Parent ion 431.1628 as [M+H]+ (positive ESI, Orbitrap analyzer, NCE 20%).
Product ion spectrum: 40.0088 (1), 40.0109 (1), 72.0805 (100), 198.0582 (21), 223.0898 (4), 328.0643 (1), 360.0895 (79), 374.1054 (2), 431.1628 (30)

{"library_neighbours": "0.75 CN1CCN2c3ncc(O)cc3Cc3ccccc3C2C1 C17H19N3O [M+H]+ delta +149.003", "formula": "C22H26N2O5S", "fragments": "360.0895 C18H18NO5S+, 223.0898 C11H15N2OS+, 198.0582 C9H12NO2S+, 72.0805 C4H10N+", "smiles": "CCOC(=O)c1c(NC(=O)Cc2ccc3c(c2)OCO3)sc2c1CCN(C(C)C)C2"}
